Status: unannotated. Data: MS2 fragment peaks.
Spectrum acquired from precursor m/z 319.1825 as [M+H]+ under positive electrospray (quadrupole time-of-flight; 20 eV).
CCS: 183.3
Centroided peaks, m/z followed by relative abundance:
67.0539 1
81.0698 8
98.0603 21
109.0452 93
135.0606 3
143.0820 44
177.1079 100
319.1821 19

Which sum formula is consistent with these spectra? C18H23FN2O2. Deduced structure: c1cc(C(NC(=O)C2CCC(=O)N2C)C2CCCC2)ccc1F.
